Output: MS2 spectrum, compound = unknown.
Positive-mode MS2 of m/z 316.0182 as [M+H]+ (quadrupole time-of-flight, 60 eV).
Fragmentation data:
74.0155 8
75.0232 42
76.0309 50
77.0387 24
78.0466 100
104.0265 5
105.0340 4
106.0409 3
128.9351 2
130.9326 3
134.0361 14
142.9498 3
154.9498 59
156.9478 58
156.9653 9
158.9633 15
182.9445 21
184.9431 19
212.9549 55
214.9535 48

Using [M+H]+, the arithmetic 316.0182 - 1.0073 gives 315.0109 Da for M.
Elemental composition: C12H14BrNO4, +1.0 ppm, RDBE 6.
Interpretation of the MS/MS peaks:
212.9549 C8H6BrO2+, loss of C4H9NO2
154.9498 C6H4Br+, loss of C6H11NO4
78.0466 C6H6+, loss of C6H9BrNO4
76.0309 C6H4+, loss of C6H11BrNO4
75.0232 C6H3+, loss of C6H12BrNO4
Cleavage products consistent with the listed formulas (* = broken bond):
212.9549 *Cc1cc2c(cc1Br)OCO2
The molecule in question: (2R)-2-{[(6-bromo-1,3-dioxaindan-5-yl)methyl](methyl)amino}propanoic acid (C12H14BrNO4), SMILES CC(C(=O)O)N(C)Cc1cc2c(cc1Br)OCO2.
Closely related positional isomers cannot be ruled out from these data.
